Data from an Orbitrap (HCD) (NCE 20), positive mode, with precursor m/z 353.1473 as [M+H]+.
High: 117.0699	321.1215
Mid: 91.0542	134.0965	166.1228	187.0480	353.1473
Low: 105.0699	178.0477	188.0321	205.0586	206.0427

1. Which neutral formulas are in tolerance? C9H21F4N6O2P (+0.1 ppm), C18H19F3N2O2 (+0.5 ppm), C12H21FN4O7 (+1.7 ppm), C15H23ClF6 (+2.2 ppm); 39 CHNOPSFCl formulas within 5 ppm
2. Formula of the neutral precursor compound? C18H19F3N2O2
3. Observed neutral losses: CH4O (methanol) to 321.1215
4. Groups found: amide, methoxy, benzene ring, pyridine, trifluoromethyl
5. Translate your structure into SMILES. COCC(Cc1ccccc1)NC(=O)Cc1cccc(C(F)(F)F)n1
